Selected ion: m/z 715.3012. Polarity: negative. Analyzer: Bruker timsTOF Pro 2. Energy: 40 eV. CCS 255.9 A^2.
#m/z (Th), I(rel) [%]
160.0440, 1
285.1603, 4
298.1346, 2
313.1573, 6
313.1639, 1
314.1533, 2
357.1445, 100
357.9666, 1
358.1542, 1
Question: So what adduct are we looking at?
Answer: [2M-H]-
Question: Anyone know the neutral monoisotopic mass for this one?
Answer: 358.1529
Question: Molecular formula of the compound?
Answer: C19H22N2O5
Question: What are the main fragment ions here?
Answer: 357.1445 C19H21N2O5-; 313.1573 C18H21N2O3-; 285.1603 C17H21N2O2-
Question: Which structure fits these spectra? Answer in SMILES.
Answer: CC1Oc2c(cccc2C(=O)N2C(C(=O)O)CC3CCCCC32)NC1=O
